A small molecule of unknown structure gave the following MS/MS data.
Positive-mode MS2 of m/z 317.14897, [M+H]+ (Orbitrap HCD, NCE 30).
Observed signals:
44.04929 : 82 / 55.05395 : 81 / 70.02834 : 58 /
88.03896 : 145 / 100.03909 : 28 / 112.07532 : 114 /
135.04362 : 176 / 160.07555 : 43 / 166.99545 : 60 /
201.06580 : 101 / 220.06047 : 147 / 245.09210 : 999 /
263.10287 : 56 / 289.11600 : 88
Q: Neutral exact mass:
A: 316.1423
Q: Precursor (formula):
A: C17H21N2O4+
Q: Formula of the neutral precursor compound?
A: C17H20N2O4
Q: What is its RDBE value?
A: 9
Q: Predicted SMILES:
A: COc1ccccc1-c1cc(C(=O)N2CCOCCC2C)no1
